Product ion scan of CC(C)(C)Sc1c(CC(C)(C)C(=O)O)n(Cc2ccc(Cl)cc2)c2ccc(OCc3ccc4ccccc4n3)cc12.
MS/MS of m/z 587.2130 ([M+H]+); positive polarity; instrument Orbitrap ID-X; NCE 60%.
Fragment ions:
125.015 999 C7H6Cl+
143.073 699 C10H9N+
267.073 73
285.104 64
302.041 63
319.090 61
318.083 57
185.084 46
